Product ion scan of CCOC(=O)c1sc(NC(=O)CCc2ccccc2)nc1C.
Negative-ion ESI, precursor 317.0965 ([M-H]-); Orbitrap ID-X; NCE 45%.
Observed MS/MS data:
Product m/z	height
97.9700	116
111.0015	340
113.0172	126
138.9964	999
144.0115	39
173.0710	855
184.0301	38
185.0380	447
245.0743	129
289.0643	40
317.0951	199
